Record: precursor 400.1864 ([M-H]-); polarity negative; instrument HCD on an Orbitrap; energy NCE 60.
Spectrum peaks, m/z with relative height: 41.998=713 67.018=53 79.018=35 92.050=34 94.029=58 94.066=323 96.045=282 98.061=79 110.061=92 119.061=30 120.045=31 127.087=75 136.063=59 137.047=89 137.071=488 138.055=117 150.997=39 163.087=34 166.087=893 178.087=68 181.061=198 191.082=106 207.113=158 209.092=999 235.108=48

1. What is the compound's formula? C21H27N3O5
2. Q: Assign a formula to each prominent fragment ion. 209.092 C10H13N2O3-, 166.087 C9H12NO2-, 137.071 C7H9N2O-, 94.066 C6H8N-, 41.998 CNO-
3. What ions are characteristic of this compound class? 41.998 = cyanate
4. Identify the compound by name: ETHYL 5-(3-{[(FURAN-2-YL)METHYL]CARBAMOYL}PIPERIDINE-1-CARBONYL)-2,4-DIMETHYL-1H-PYRROLE-3-CARBOXYLATE
5. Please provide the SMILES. C1C(C(=O)NCc2ccco2)CCCN1C(=O)c1[nH]c(C)c(C(=O)OCC)c1C
